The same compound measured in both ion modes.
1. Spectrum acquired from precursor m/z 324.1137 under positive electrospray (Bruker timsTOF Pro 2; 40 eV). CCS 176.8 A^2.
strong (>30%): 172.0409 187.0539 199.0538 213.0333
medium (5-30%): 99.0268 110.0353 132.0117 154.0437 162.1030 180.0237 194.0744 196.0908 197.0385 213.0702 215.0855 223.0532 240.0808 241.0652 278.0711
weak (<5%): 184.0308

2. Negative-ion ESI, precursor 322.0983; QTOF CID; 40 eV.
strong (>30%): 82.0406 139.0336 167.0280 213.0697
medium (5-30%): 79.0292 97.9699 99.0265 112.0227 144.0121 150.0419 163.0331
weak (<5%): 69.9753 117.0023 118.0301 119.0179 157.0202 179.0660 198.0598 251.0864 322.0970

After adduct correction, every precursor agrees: 323.1064 from 324.1137 as [M+H]+; 323.1056 from 322.0983 as [M-H]-.
1. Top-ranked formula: C13H17N5O3S
2. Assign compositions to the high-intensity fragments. from the [M-H]- precursor, 213.0697 C9H13N2O2S-; 167.0280 C7H7N2OS-; 139.0336 C6H7N2S-; 112.0227 C5H6NS-; 82.0406 C3H4N3-
3. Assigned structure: CCOC(=O)c1sc(NC(=O)c2n[nH]nc2C)nc1C(C)C
4. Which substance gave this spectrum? ethyl 2-(5-methyl-2H-1,2,3-triazole-4-amido)-4-(propan-2-yl)-1,3-thiazole-5-carboxylate
